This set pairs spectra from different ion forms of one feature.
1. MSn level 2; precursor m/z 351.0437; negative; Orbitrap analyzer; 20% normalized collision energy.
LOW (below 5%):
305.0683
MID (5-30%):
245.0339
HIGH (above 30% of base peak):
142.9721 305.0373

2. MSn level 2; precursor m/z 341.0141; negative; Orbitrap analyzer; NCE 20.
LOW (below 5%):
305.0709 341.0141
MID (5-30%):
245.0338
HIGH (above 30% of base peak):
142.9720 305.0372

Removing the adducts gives 306.0455 from 351.0437 as [M+HCOO]-; 306.0447 from 341.0141 as [M+Cl]-.
Give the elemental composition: C12H11ClN6S. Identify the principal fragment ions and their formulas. from the [M+Cl]- precursor, 305.0372 C12H10ClN6S-; 142.9720 C6H4ClS-. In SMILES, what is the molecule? Clc1ccc(SCCNc2ccc3nnnn3n2)cc1.
